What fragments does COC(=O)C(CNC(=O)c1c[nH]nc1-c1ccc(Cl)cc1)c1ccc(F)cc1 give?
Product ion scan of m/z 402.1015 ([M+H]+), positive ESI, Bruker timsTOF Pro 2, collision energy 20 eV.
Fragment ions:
ProductMz | INTENSITY | ion
--- | --- | ---
205.017 | 1000 | C10H6ClN2O+
370.076 | 116 | C19H14ClFN3O2+
198.093 | 108 | C10H13FNO2+
402.102 | 63 | C20H18ClFN3O3+
342.081 | 39 | C18H14ClFN3O+
234.043 | 24 | C11H9ClN3O+
Ion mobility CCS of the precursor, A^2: 186.3
